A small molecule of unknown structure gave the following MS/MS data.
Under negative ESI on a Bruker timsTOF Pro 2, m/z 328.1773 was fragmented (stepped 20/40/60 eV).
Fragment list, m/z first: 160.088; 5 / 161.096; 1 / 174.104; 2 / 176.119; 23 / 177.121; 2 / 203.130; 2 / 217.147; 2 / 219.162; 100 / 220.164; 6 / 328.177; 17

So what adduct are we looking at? [M-H]-. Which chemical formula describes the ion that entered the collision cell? C17H22N5O2-. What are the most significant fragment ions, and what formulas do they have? 219.162 C12H19N4-; 176.119 C10H14N3-; 160.088 C9H10N3-. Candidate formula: C17H23N5O2. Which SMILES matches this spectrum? CC(C)c1n[nH]c(C2CN(C(=O)Cc3ccon3)CC2C2CC2)n1.
